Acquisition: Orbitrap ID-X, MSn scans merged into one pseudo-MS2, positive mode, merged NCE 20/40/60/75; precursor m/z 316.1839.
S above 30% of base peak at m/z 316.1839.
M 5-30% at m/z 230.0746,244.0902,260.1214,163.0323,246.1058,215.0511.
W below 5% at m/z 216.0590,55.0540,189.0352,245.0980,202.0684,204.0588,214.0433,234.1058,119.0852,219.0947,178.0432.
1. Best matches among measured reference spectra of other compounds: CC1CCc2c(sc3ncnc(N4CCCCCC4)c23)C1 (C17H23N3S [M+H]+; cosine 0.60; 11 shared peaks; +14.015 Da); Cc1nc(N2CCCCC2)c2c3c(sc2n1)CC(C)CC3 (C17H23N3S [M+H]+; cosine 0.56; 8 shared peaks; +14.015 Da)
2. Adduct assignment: [M+H]+
3. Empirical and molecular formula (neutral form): C18H25N3S
4. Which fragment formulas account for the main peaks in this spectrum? 260.1214 C14H18N3S+, 246.1058 C13H16N3S+, 244.0902 C13H14N3S+, 230.0746 C12H12N3S+, 163.0323 C8H7N2S+
5. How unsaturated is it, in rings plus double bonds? 8
6. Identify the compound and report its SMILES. CCC1CCc2c(sc3ncnc(N4CCC(C)CC4)c23)C1
